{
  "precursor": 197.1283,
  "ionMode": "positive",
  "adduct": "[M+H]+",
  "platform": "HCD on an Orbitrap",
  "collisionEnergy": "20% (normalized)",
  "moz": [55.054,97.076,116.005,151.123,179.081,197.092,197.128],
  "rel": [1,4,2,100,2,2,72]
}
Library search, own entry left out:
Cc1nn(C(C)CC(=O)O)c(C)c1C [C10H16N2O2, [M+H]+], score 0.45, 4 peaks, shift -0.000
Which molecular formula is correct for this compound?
C10H16N2O2
What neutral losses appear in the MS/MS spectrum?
CH2O2 (formic acid (or H2O + CO)) to 151.123
Structure, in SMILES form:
Cc1cc(C)n(C(C(=O)O)C(C)C)n1
